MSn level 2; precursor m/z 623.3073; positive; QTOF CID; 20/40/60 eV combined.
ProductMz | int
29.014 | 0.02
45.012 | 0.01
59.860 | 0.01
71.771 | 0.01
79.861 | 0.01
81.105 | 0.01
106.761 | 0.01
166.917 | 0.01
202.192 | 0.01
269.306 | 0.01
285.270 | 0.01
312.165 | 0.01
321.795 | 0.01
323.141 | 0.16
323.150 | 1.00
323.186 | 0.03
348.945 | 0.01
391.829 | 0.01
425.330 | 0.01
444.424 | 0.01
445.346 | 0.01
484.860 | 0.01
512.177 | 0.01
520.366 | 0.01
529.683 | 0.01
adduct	[2M+Na]+
formula	C16H20N4O2
name	rac-(5R,7S)-5,7-dimethyl-N-[(4-methylpyridin-3-yl)methyl]-1H,4H,5H,7H-pyrano[3,4-c]pyrazole-3-carboxamide
smiles	Cc1ccncc1CNC(=O)c1n[nH]c2c1CC(C)OC2C
